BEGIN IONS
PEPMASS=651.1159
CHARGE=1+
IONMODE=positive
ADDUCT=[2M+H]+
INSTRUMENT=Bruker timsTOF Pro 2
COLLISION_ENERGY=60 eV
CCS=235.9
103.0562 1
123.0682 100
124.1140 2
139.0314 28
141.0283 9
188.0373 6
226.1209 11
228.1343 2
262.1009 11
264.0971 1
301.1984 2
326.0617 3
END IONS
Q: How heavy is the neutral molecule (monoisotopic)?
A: 325.0539
Q: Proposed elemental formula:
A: C15H16ClNO3S
Q: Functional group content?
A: sulfone, benzene ring, pyridine, aryl chloride
Q: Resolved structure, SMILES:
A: CC(c1ccc(Cl)cc1)S(=O)(=O)Cc1ccn(C)c(=O)c1
Q: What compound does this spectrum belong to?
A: 4-{[1-(4-chlorophenyl)ethanesulfonyl]methyl}-1-methyl-1,2-dihydropyridin-2-one
